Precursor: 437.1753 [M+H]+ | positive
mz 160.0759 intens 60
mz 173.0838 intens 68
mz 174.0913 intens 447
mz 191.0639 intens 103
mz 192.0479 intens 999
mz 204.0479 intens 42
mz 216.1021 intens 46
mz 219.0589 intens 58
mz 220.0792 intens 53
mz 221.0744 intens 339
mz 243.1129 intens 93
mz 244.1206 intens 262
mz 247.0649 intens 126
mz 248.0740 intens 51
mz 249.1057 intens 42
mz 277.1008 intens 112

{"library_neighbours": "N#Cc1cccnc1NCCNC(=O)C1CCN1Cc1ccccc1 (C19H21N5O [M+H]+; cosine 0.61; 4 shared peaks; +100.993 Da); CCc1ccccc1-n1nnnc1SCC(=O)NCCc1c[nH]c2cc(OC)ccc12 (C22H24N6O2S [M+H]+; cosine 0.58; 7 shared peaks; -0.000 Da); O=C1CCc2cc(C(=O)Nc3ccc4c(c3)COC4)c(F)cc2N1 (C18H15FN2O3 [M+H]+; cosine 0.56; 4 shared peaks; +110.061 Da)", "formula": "C22H24N6O2S", "fragments": "277.1008 C14H17N2O2S+, 247.0649 C11H11N4OS+, 174.0913 C11H12NO+", "class": "Tetrazoles", "smiles": "COc1ccc2c(CCNC(=O)C(C)Sc3nnnn3-c3cccc(C)c3)c[nH]c2c1", "instrument": "Orbitrap ID-X", "collision_energy": "20% (normalized)"}
